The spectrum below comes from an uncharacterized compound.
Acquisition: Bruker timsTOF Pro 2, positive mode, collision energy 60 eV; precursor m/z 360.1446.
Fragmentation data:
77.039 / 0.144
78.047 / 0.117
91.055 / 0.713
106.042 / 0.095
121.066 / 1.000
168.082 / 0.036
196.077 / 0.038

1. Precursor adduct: [M+H]+
2. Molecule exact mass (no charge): 359.1369
3. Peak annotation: 121.066 C8H9O+; 106.042 C7H6O+; 91.055 C7H7+; 78.047 C6H6+; 77.039 C6H5+
4. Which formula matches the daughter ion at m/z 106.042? C7H6O+
5. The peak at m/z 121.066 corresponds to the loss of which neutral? C11H13NO5
6. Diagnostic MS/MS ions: 91.055 = benzyl/tropylium, 77.039 = phenyl
7. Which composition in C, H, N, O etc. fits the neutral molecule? C19H21NO6
8. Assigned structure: COc1cccc(COC(C)C(=O)Nc2ccc(OC)cc2C(=O)O)c1
